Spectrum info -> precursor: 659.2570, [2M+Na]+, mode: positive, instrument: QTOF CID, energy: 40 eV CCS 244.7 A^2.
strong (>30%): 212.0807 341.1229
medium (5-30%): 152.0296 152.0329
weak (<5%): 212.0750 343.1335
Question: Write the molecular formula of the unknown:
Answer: C15H18N4O4
Question: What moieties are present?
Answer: carboxylic acid, nitrile, urea, pyridine, pyrrolidine
Question: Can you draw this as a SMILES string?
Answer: N#Cc1ccc(OC2CCN(C(=O)NCCCC(=O)O)C2)nc1
